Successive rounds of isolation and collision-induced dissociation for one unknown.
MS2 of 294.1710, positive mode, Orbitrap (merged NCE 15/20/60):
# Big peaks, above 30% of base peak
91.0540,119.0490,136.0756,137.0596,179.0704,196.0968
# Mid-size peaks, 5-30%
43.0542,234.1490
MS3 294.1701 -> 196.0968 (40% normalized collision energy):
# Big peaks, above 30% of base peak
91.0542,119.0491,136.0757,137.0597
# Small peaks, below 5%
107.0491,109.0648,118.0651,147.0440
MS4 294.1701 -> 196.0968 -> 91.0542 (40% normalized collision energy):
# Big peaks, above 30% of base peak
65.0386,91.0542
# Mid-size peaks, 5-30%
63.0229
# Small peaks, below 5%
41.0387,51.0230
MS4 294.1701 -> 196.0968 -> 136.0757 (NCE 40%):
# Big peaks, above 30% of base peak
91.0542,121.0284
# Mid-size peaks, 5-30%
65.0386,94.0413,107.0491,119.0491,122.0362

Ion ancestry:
C16H24NO4+ -(C6H10O)-> C10H14NO3+ -(C3H7NO3)-> C7H7+
C16H24NO4+ -(C6H10O)-> C10H14NO3+ -(C2H4O2)-> C8H10NO+
ADDUCT: [M+H]+
FORMULA: C16H23NO4
NAME: Defensamide
SMILES: CCCCCC(=O)NC(Cc1ccc(O)cc1)C(=O)OC
